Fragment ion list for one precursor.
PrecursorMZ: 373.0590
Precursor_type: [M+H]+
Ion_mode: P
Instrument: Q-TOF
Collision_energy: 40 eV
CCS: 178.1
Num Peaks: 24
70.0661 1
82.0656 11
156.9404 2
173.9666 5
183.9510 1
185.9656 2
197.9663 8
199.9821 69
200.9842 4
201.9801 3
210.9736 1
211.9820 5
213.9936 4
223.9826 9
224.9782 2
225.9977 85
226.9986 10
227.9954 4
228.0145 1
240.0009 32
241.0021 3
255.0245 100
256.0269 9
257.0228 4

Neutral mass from [M+H]+: 373.0590 - 1.0073 = 372.0517 Da.
The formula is C13H15BrF2N6 (+2.0 ppm, RDBE 8).
Candidate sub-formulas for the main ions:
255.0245 C9H12BrN4+, loss of C4H4F2N2
240.0009 C8H9BrN4+, loss of C5H7F2N2
225.9977 C8H9BrN3+, loss of C5H7F2N3
199.9821 C6H7BrN3+, loss of C7H9F2N3
82.0656 C5H8N+, loss of C8H8BrF2N5
Putative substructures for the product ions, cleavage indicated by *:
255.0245 *CN1CCN(c2ncc(Br)cn2)CC1
240.0009 *N1CCN(c2ncc(Br)cn2)CC1
225.9977 *CCN(CC*)c1ncc(Br)cn1
Confirmed: FC(F)n1ccnc1CN1CCN(c2ncc(Br)cn2)CC1 (C13H15BrF2N6).
